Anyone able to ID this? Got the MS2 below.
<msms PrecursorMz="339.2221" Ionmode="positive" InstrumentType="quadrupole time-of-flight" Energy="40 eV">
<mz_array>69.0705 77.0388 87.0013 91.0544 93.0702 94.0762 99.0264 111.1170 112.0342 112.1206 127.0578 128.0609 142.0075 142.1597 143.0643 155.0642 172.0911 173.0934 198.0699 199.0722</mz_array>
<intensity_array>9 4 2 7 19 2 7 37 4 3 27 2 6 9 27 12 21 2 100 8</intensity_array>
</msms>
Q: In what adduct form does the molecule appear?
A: [M+H]+
Q: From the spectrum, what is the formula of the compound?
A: C17H30N4OS
Q: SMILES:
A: CC(C1CCCCC1)N(C)C(=O)NCc1nnc(C(C)(C)C)s1
